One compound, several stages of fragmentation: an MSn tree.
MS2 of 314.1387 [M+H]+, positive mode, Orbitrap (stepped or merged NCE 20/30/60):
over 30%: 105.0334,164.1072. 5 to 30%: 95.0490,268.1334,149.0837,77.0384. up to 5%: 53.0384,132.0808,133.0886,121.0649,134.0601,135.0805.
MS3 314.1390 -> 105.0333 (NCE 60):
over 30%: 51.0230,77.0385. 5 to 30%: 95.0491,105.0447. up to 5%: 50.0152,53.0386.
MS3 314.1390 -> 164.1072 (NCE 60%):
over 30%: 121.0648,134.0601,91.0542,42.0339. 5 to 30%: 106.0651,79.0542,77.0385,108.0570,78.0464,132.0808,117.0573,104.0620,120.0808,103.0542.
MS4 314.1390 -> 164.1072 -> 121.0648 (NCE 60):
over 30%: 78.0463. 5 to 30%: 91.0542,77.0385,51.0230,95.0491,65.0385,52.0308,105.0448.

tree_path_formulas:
C18H20NO4+ -(C11H15NO3)-> C7H5O+
C18H20NO4+ -(C8H6O3)-> C10H14NO+ -(C2H5N)-> C8H9O+
{"formula": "C18H19NO4", "smiles": "COc1ccccc1CC(C(=O)O)N(C)C(=O)c1ccccc1"}
